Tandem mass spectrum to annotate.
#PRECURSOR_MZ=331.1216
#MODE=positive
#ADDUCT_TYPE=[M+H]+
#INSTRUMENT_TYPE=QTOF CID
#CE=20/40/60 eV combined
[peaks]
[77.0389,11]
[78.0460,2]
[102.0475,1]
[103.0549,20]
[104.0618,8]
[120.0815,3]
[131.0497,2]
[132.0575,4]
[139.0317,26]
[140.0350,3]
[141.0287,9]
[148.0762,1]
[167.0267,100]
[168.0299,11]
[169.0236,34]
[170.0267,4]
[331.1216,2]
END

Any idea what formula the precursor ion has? C18H20ClN2O2+. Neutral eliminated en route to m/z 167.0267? C9H12N2O. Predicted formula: C18H19ClN2O2. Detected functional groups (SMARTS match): amide, secondary amine, benzene ring, aryl chloride. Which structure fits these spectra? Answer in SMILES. CNC(=O)c1ccc(CNCc2cc(Cl)cc3c2OCC3)cc1.
